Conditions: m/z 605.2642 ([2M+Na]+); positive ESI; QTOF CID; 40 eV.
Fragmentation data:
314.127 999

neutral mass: 291.1372
formula: C18H17N3O
